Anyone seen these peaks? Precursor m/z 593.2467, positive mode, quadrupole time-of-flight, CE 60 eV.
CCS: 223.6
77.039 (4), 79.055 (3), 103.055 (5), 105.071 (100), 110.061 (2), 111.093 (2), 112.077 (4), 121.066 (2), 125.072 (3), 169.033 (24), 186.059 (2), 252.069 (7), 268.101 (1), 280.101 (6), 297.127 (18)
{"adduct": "[2M+H]+", "formula": "C14H20N2O3S", "diagnostic_ions": "77.039 = phenyl", "groups": "lactam; sulfonamide; benzene ring", "smiles": "CCc1ccccc1S(=O)(=O)NC1CCNC(=O)CC1"}
